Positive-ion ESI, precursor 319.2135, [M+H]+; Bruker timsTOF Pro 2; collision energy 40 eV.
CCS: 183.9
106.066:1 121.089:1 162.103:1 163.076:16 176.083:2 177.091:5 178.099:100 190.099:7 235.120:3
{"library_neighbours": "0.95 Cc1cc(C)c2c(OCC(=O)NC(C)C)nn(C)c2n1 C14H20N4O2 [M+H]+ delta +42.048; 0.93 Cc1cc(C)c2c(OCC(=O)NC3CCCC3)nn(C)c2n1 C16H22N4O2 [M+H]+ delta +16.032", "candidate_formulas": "C10H26N10S (-0.1 ppm), C17H26N4O2 (+2.0 ppm), C15H31N2O3P (-3.2 ppm); 13 CHNOPSFCl formulas within 10 ppm", "formula": "C17H26N4O2", "precursor_ion": "C17H27N4O2+", "fragments": "235.120 C11H15N4O2+, 190.099 C10H12N3O+, 178.099 C9H12N3O+", "smiles": "CCC(C)(CC)NC(=O)COc1nn(C)c2nc(C)cc(C)c12"}
